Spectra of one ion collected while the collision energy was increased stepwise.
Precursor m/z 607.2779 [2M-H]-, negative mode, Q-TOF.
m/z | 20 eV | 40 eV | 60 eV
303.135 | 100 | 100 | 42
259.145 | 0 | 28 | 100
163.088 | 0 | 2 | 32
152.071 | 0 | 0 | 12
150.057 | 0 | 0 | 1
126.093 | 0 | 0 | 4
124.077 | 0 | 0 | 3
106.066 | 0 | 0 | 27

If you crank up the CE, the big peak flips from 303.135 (C16H19N2O4-) to 259.145 (C15H19N2O2-).
Q: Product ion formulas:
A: 303.135 C16H19N2O4-; 259.145 C15H19N2O2-; 163.088 C9H11N2O-; 152.071 C8H10NO2-; 106.066 C7H8N-
Q: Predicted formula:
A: C16H20N2O4
Q: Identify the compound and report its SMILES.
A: Cc1cc(NC(=O)CN2CCCCCC2=O)cc(C(=O)O)c1
Q: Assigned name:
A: 3-methyl-5-[2-(2-oxoazepan-1-yl)acetamido]benzoic acid
